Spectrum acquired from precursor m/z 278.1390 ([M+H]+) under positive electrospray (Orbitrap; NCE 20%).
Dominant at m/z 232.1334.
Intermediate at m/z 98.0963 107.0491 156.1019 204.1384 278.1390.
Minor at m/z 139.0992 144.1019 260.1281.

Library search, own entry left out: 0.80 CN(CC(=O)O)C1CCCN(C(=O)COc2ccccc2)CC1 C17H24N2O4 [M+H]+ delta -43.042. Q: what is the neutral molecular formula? C15H19NO4. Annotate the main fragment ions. 232.1334 C14H18NO2+; 204.1384 C13H18NO+; 98.0963 C6H12N+. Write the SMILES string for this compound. CC1CCCN(C(=O)COc2ccccc2)C1C(=O)O.
